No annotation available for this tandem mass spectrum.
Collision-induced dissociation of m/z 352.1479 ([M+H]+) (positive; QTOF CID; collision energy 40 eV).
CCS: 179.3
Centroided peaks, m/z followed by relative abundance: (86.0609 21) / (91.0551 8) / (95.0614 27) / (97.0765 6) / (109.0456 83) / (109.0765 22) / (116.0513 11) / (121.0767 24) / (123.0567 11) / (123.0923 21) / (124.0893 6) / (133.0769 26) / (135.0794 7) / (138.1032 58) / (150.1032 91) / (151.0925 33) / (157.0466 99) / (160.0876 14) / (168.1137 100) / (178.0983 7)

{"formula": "C17H19F2N3O3", "smiles": "Cn1cc(C2OCCC2NC(=O)Cc2ccccc2OC(F)F)cn1"}
